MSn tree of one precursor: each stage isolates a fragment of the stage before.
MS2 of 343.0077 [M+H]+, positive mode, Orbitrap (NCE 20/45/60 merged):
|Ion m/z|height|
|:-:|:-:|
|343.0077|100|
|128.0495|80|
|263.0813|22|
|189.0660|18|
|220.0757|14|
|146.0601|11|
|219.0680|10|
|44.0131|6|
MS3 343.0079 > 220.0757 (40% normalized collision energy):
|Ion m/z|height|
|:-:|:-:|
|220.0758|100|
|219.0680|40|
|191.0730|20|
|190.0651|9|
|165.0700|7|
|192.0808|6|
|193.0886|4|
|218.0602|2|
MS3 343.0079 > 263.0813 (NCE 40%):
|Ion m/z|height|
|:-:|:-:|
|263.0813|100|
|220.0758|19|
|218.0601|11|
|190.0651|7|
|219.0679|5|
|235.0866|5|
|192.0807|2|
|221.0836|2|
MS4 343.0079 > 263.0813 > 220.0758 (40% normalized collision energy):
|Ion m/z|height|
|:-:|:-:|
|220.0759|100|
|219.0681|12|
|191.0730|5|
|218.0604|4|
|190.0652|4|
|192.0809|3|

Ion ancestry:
C16H12BrN2O2+ -(CH2BrNO)-> C15H10NO+
C16H12BrN2O2+ -(BrH)-> C16H11N2O2+ -(CHNO)-> C15H10NO+
Q: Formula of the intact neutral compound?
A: C16H11BrN2O2
Q: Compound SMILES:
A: NC(=O)c1cc(Oc2ccc(Br)cc2)nc2ccccc12
